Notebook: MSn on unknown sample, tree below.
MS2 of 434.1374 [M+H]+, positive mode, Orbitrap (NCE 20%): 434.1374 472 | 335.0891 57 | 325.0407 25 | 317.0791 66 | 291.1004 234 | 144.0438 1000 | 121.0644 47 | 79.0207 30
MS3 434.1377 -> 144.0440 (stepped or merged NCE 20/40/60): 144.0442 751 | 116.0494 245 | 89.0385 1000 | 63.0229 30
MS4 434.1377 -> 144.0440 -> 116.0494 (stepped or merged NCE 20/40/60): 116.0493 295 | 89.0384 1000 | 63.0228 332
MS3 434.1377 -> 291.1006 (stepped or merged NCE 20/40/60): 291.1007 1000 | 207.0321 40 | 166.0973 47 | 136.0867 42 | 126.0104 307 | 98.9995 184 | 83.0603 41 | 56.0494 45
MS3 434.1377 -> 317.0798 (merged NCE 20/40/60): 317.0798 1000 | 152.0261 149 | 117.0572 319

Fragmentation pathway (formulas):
C23H21ClN5O2+ -(C14H15ClN4O)-> C9H6NO+ -(CO)-> C8H6N+
C23H21ClN5O2+ -(C9H5NO)-> C14H16ClN4O+
C23H21ClN5O2+ -(C8H7N)-> C15H14ClN4O2+
Neutral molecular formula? C23H20ClN5O2
Elucidated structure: O=C(c1cc2ccccc2[nH]1)N1CCN(c2ccc(=O)n(-c3ccc(Cl)cc3)n2)CC1
Name: 2-(4-CHLOROPHENYL)-6-[4-(1H-INDOLE-2-CARBONYL)PIPERAZIN-1-YL]-2,3-DIHYDROPYRIDAZIN-3-ONE
